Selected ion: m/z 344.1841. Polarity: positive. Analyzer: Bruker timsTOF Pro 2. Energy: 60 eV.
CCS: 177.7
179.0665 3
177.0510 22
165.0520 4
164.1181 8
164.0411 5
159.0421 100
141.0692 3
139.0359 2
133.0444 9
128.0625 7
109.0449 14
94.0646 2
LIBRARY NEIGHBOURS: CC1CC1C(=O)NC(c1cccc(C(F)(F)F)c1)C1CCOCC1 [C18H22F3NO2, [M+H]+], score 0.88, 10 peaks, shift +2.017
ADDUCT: [M+H]+
CANDIDATE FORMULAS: C18H24F3NO2 (+2.7 ppm), C13H27F2N3O3S (+7.9 ppm), C21H21N5 (-8.4 ppm); 41 CHNOPSFCl formulas within 10 ppm
FORMULA: C18H24F3NO2
FRAGMENTS: 177.0510 C11H7F2+, 159.0421 C8H6F3+, 109.0449 C7H6F+
SMILES: CC(C)(C)C(=O)NCC1(c2cccc(C(F)(F)F)c2)CCOCC1
NAME: 2,2-dimethyl-N-({4-[3-(trifluoromethyl)phenyl]oxan-4-yl}methyl)propanamide
